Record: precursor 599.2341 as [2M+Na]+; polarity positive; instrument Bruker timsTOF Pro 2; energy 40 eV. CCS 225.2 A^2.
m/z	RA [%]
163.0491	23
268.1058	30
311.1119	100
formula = C14H16N4O3
smiles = COc1cccc(-c2noc(NC3CCN(C)C3=O)n2)c1
